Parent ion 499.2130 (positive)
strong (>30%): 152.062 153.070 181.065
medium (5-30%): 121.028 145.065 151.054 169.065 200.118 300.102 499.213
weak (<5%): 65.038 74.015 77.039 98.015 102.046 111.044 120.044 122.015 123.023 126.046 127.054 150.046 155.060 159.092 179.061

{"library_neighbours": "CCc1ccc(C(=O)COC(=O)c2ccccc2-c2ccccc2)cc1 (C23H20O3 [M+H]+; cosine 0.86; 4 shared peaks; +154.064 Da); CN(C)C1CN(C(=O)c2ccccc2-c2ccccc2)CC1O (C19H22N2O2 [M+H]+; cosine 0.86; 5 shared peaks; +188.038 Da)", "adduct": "[M+H]+", "neutral_mass": "498.2056", "formula": "C32H26N4O2", "precursor_ion": "C32H27N4O2+", "fragments": "300.102 C20H14NO2+; 181.065 C13H9O+; 153.070 C12H9+; 152.062 C12H8+; 151.054 C12H7+", "rdbe": "22", "class": "Benzene and substituted derivatives / Anilides", "smiles": "Cc1nc2c([nH]1)CCN(C(=O)c1ccc(NC(=O)c3ccccc3-c3ccccc3)cc1)c1ccccc1-2", "name": "Conivaptan", "instrument": "Orbitrap ID-X, MSn scans merged into one pseudo-MS2", "collision_energy": "stepped or merged NCE 20/40/45/60"}
